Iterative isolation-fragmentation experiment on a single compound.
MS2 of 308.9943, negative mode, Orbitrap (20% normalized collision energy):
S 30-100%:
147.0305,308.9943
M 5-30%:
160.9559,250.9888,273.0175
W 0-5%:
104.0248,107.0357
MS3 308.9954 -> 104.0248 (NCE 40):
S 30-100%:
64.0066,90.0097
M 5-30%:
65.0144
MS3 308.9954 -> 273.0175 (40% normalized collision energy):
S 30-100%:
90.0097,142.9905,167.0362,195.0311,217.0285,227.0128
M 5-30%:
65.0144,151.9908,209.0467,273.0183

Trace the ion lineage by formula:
C12H7Cl2N4O2- -(C7H5Cl2NO2)-> C5H2N3-
C12H7Cl2N4O2- -(ClH)-> C12H6ClN4O2-
{"adduct": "[M-H]-", "formula": "C12H8Cl2N4O2", "smiles": "c1(OCC(=O)Nc2[nH]ncc2C#N)ccc(Cl)cc1Cl"}
